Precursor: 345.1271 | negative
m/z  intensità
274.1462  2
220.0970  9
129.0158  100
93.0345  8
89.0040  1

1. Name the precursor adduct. [M+HCOO]-
2. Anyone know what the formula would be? C14H18F2N2O3
3. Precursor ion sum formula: C15H19F2N2O5-
4. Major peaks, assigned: 129.0158 C6H3F2O-, 93.0345 C6H5O-
5. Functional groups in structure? urea, benzene ring, aryl fluoride
6. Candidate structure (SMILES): O=C(NCCOc1ccc(F)c(F)c1)NCC1CCOC1
7. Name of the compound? 1-[2-(3,4-difluorophenoxy)ethyl]-3-[(oxolan-3-yl)methyl]urea
8. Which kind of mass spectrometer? Bruker timsTOF Pro 2
9. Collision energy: 40 eV
10. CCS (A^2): 182.6
